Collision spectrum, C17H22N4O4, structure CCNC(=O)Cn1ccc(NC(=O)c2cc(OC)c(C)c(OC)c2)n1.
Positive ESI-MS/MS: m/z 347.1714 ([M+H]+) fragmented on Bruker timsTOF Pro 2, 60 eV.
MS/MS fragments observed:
77.0400: 19 C6H5+
79.0560: 13
91.0553: 100 C7H7+
108.0579: 24 C5H6N3+
121.0292: 29
122.0355: 16 C5H4N3O+
123.0814: 40 C8H11O+
136.0527: 47 C6H6N3O+
151.0761: 26 C9H11O2+
179.0713: 39 C10H11O3+
228.0776: 12 C12H10N3O2+
244.1094: 11 C13H14N3O2+
255.1246: 13 C14H15N4O+
271.1202: 17 C14H15N4O2+
299.1147: 9 C15H15N4O3+
313.1303: 21 C16H17N4O3+
